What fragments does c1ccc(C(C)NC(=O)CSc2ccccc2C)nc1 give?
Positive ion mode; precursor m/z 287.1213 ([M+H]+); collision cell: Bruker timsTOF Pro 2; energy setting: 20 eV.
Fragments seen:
106.0662; 0.74 | 123.0924; 0.59 | 137.0427; 0.09 | 269.1117; 0.11 | 287.1220; 1.00
CCS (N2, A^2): 163.4
